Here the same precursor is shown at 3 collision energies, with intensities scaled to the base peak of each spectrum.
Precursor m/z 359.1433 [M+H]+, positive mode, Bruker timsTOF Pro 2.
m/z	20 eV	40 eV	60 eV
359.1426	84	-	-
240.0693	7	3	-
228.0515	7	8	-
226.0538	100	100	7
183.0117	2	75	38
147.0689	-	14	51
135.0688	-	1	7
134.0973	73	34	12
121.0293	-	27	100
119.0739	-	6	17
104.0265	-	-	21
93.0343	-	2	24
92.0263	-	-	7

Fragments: 226.0538 C10H12NO3S+; 183.0117 C8H7O3S+; 147.0689 C9H9NO+; 134.0973 C9H12N+; 119.0739 C8H9N+; 104.0265 C7H4O+
Formula: C19H22N2O3S
Smiles: CN1CCN(C(=O)c2ccc(S(C)(=O)=O)cc2)C(c2ccccc2)C1
